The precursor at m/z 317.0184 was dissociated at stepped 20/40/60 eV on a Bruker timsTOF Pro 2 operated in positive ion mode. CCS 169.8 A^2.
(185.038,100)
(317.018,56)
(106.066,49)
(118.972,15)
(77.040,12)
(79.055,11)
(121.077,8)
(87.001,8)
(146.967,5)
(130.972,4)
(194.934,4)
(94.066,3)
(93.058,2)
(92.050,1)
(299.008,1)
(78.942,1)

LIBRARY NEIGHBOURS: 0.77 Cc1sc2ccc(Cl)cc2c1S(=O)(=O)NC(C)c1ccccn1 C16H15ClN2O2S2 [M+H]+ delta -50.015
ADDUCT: [M+H]+
CANDIDATE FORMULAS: C12H13ClN2O2S2 (+1.3 ppm), C10H6F6N2OS (+2.0 ppm), C7H14Cl2F3N2O2P (-3.4 ppm); 96 CHNOPSFCl formulas within 10 ppm
FORMULA: C12H13ClN2O2S2
PRECURSOR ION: C12H14ClN2O2S2+
FRAGMENTS: 194.934 C5H4ClO2S2+, 185.038 C7H9N2O2S+, 130.972 C5H4ClS+, 121.077 C7H9N2+, 106.066 C7H8N+, 94.066 C6H8N+, 77.040 C6H5+
NAME: 5-chloro-4-methyl-N-[(6-methylpyridin-2-yl)methyl]thiophene-2-sulfonamide
SMILES: Cc1cccc(CNS(=O)(=O)c2cc(C)c(Cl)s2)n1
